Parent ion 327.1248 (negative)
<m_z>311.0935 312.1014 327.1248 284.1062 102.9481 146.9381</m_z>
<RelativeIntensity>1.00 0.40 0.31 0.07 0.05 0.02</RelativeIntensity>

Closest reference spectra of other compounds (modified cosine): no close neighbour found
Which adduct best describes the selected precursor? [M-H]-
What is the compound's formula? C20H16N4O
What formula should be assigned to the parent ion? C20H15N4O-
Structure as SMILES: COc1cccc(Nc2cc(C)c(C#N)c3nc4ccccc4n23)c1
Instrument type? Orbitrap ID-X
Collision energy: NCE 45
